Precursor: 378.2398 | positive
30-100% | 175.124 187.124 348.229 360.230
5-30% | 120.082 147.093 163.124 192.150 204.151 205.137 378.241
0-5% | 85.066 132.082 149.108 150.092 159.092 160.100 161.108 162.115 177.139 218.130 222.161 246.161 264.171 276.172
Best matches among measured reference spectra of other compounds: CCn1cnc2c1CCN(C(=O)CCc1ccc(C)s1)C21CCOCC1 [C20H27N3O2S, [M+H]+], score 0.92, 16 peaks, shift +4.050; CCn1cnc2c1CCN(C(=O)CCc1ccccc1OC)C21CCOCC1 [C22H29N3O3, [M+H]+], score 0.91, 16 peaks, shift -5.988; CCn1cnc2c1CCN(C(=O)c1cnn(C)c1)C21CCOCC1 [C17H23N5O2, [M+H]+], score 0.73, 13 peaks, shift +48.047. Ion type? [M+H]+. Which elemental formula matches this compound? C20H31N3O4. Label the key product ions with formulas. 360.230 C20H30N3O3+, 348.229 C19H30N3O3+, 205.137 C12H17N2O+, 204.151 C12H18N3+, 192.150 C11H18N3+, 187.124 C12H15N2+, 175.124 C11H15N2+, 163.124 C10H15N2+. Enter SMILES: CCn1cnc2c1CCN(C(=O)CCOCC1CCCO1)C21CCOCC1. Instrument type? Bruker timsTOF Pro 2. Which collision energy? 40 eV. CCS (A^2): 188.3.
